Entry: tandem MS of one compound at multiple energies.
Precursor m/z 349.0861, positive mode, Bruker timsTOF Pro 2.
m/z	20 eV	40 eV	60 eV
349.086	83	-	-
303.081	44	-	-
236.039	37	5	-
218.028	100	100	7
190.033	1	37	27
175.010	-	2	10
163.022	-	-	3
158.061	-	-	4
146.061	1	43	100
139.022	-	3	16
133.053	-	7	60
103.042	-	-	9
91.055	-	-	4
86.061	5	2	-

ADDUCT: [M+H]+
FORMULA: C16H16N2O5S
SMILES: COc1ccc(-c2nc(C(=O)N3CCOCC3C(=O)O)cs2)cc1
